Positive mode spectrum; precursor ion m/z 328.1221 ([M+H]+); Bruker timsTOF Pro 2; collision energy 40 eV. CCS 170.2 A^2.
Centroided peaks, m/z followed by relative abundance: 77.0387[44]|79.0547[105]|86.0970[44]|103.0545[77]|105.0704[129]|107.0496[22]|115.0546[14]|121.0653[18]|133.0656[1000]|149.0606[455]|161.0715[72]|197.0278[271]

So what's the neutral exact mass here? 327.1140. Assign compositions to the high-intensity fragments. 197.0278 C9H9O3S+; 133.0656 C9H9O+; 105.0704 C8H9+; 103.0545 C8H7+; 79.0547 C6H7+. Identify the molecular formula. C15H21NO5S. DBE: 6. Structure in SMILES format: CCC(C)N(CC(=O)O)S(=O)(=O)c1ccc2c(c1)CC(C)O2.
